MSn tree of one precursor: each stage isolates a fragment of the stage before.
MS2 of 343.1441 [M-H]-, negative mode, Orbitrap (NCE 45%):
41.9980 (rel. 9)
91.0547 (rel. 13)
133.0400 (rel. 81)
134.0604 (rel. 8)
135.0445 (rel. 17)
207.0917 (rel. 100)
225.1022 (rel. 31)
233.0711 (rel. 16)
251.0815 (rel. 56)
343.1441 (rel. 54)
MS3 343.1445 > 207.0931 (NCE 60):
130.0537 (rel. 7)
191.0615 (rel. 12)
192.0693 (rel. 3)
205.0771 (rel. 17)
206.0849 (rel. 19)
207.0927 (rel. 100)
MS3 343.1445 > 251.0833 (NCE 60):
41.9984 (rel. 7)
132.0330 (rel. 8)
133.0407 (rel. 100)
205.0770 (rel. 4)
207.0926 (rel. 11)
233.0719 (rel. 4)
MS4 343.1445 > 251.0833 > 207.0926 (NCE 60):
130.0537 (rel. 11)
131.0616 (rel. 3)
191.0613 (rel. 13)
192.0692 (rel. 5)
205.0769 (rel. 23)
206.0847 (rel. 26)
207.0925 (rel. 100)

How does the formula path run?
C22H19N2O2- -(C8H8O2)-> C14H11N2-
C22H19N2O2- -(C7H8)-> C15H11N2O2- -(CO2)-> C14H11N2-
Formula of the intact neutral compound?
C22H20N2O2
Suggested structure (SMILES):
Cc1ccccc1C(=O)Nc1ccccc1NC(=O)c1ccccc1C
